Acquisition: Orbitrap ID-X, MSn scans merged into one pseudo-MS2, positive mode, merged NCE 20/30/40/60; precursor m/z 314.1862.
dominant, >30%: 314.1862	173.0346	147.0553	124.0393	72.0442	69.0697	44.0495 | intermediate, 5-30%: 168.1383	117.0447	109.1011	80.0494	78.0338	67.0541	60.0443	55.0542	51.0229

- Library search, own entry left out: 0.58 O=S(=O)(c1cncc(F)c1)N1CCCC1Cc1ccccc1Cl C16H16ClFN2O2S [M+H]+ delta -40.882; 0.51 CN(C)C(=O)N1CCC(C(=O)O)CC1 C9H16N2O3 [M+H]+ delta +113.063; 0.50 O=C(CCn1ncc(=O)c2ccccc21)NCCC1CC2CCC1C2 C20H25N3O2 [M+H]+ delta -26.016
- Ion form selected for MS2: [M+H]+
- Top-ranked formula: C18H23N3O2
- Peak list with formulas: 173.0346 C9H5N2O2+; 72.0442 C3H6NO+; 44.0495 C2H6N+
- Functional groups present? amide; pyridine
- Canonical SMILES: CN(CCC1CCCCC1)C(=O)c1cc(-c2cccnc2)on1
